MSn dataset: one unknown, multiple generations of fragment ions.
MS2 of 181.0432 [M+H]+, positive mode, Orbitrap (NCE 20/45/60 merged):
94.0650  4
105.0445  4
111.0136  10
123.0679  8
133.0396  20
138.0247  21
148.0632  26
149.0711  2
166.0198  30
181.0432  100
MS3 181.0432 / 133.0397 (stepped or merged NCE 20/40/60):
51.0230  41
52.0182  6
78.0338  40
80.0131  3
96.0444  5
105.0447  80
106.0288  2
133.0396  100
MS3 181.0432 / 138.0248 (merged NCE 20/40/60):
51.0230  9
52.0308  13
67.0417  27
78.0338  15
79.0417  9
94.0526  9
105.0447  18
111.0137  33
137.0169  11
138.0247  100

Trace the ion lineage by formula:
C8H9N2OS+, minus CH4S gives C7H5N2O+
C8H9N2OS+, minus C2H3O gives C6H6N2S+
Formula	C8H8N2OS
Smiles	COc1ccc2[nH]c(=S)[nH]c2c1
